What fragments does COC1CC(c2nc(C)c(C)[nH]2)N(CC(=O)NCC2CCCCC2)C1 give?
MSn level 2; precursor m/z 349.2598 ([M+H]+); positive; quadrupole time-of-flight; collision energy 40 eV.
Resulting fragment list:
- (80.050,372) [C5H6N+]
- (97.077,425) [C5H9N2+]
- (125.072,128) [C6H9N2O+]
- (137.108,78) [C8H13N2+]
- (147.093,266) [C9H11N2+]
- (176.119,75) [C10H14N3+]
- (221.166,999) [C13H21N2O+]
- (253.192,753) [C14H25N2O2+]
